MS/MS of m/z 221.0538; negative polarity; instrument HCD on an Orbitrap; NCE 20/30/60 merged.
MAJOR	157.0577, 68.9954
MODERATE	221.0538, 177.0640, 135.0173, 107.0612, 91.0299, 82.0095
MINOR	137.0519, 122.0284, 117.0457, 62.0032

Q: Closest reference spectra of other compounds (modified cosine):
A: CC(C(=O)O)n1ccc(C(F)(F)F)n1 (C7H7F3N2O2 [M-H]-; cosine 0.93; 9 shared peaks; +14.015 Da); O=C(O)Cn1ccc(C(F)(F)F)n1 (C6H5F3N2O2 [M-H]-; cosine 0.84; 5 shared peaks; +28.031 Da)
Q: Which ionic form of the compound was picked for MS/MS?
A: [M-H]-
Q: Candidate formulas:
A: C13H12ClF (-0.4 ppm), C8H9F3N2O2 (-2.4 ppm), C11H8F2N2O (+2.7 ppm), C9H13F2O2P (-4.7 ppm); 5 CHNOPSFCl formulas within 5 ppm
Q: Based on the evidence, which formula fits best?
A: C8H9F3N2O2
Q: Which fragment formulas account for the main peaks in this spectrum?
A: 177.0640 C7H8F3N2-, 157.0577 C7H7F2N2-, 107.0612 C6H7N2-, 91.0299 C5H3N2-, 68.9954 CF3-
Q: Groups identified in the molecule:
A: carboxylic acid, pyrazole, trifluoromethyl
Q: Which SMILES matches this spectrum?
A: c1(C(F)(F)F)ccn(C(CC)C(=O)O)n1
